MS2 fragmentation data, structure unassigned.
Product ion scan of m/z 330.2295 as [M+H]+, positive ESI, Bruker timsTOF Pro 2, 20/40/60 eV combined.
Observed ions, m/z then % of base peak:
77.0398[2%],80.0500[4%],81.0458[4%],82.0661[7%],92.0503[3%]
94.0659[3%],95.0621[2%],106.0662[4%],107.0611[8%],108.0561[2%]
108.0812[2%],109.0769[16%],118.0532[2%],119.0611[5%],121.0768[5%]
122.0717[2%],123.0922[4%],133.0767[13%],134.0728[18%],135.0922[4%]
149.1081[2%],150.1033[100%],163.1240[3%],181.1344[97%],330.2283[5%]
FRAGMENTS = 181.1344 C10H17N2O+; 150.1033 C8H12N3+; 134.0728 C7H8N3+; 133.0767 C8H9N2+; 109.0769 C6H9N2+
FORMULA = C18H27N5O
RDBE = 8
GROUPS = pyrazole
SMILES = CCn1cc(C2OCCCC2CNc2cn(C)nc2C2CC2)cn1
